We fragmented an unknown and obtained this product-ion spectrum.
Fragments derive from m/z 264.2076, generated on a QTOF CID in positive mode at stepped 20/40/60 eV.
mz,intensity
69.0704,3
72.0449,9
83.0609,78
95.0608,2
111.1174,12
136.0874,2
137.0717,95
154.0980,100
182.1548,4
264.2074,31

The [M+H]+ assignment implies a neutral mass of 264.2076 - 1.0073 = 263.2003 Da.
Mass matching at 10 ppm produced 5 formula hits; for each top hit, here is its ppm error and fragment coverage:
C15H25N3O +2.1 ppm, 100%
C12H26FN3O2 -2.2 ppm, 8%
C13H30NO2P -4.2 ppm, 8%
C8H22FN9 +8.0 ppm, 31%
m/z 137.0717 unexplained by C8H22FN9; explained by C15H25N3O as C7H9N2O+.
The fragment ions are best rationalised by C15H25N3O (delta +2.1 ppm, RDBE 5).
The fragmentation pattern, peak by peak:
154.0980 C7H12N3O+, loss of C8H14
137.0717 C7H9N2O+, loss of C8H17N
111.1174 C8H15+, loss of C7H11N3O
83.0609 C4H7N2+, loss of C11H19NO
72.0449 C3H6NO+, loss of C12H20N2
Portions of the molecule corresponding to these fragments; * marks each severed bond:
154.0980 *NC(=O)CCn1cc(C)cn1
137.0717 *C(=O)CCn1cc(C)cn1
111.1174 *C1(C)CCCCCC1
83.0609 *n1cc(C)cn1
So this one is 3-(4-methyl-1H-pyrazol-1-yl)-N-(1-methylcycloheptyl)propanamide, C15H25N3O, with SMILES Cc1cnn(CCC(=O)NC2(C)CCCCCC2)c1.
